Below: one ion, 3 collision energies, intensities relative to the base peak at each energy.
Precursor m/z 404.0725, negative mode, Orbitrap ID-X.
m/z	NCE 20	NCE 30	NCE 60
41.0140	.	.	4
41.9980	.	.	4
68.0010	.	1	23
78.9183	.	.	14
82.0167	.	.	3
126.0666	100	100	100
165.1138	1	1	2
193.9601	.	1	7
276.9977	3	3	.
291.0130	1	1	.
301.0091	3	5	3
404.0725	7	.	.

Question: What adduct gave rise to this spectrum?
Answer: [M-H]-
Question: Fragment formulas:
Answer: 78.9183 Br-, 68.0010 C2N2O-
Question: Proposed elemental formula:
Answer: C17H20BrN5O2
Question: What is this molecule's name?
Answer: 6-bromo-N-(2-{5-[(dimethylamino)methyl]-1,2,4-oxadiazol-3-yl}propan-2-yl)-1H-indole-2-carboxamide
Question: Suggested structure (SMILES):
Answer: CN(C)Cc1nc(C(C)(C)NC(=O)c2cc3ccc(Br)cc3[nH]2)no1
